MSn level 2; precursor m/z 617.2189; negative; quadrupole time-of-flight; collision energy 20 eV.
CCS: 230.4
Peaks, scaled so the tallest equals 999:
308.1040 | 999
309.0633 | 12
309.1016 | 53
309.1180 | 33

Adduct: [2M-H]-
Formula: C14H16FN3O4
